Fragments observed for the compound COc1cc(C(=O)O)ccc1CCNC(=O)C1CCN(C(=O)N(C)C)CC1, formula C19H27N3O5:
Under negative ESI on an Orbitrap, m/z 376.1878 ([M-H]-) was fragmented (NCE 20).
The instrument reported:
**S 30-100%** 376.1867 [C19H26N3O5-]
**M 5-30%** 332.1967 [C18H26N3O3-]
**W 0-5%** 300.1707 [C17H22N3O2-] / 118.0655 [C8H8N-] / 110.0602 [C6H8NO-] / 41.9979 [CNO-] / 165.0553 [C9H9O3-]
